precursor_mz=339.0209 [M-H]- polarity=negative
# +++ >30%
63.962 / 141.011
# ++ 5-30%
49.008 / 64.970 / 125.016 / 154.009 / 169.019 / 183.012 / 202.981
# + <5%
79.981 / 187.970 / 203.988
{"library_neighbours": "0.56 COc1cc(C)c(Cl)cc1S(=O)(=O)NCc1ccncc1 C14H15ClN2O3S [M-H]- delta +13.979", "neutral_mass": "340.0285", "formula": "C14H13ClN2O4S", "fragments": "183.012 C8H7O3S-, 64.970 HO2S-, 63.962 O2S-", "smiles": "Cc1cc(S(=O)(=O)NCc2cc(Cl)ccn2)ccc1C(=O)O", "instrument": "Orbitrap ID-X", "collision_energy": "NCE 60%"}
